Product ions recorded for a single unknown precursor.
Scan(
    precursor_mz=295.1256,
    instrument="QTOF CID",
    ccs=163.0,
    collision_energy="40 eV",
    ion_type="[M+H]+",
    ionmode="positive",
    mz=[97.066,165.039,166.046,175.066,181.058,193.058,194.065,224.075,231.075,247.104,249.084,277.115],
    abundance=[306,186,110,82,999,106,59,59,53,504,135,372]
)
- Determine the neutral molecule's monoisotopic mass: 294.1180
- formula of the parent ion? C15H17F2N2O2+
- Write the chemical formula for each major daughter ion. 277.115 C15H15F2N2O+; 249.084 C13H11F2N2O+; 247.104 C14H13F2N2+; 193.058 C10H7F2N2+; 181.058 C9H7F2N2+; 166.046 C9H6F2N+; 165.039 C9H5F2N+; 97.066 C6H9O+
- What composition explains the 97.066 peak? C6H9O+
- Identify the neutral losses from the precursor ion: H2O (water) to 277.115
- What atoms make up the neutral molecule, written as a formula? C15H16F2N2O2
- What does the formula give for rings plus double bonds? 8
- Substructures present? alcohol; aniline nitrogen; benzene ring; pyridine; aryl fluoride
- Which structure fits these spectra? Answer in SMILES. O1CCC(O)(CNc2ccnc3c(F)ccc(F)c23)CC1
